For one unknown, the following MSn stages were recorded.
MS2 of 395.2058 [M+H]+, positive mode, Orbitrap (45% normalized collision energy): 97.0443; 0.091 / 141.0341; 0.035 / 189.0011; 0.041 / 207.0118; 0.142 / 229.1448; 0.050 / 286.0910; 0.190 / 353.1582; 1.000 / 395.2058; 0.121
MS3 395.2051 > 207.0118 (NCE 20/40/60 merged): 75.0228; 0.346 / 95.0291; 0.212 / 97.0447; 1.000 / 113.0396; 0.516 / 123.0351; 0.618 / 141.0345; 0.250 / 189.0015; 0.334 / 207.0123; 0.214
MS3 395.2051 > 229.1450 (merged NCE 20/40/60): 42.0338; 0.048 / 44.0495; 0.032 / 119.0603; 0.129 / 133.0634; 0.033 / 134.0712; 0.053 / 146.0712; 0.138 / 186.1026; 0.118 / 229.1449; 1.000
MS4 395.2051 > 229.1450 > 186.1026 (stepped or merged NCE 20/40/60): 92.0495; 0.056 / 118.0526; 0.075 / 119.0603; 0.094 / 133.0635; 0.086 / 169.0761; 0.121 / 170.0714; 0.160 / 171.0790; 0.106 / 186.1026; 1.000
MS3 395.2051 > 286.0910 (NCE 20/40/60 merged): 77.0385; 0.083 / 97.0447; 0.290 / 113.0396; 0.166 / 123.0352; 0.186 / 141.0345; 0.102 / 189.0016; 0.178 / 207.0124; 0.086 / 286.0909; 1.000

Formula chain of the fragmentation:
C20H26F3N4O+ -(C7H9F3O)-> C13H17N4+ -(C2H5N)-> C11H12N3+
What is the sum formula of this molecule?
C20H25F3N4O
Identify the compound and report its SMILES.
CC(C)n1c(N2CC3CN(C(=O)CCC(F)(F)F)CC3C2)nc2ccccc21
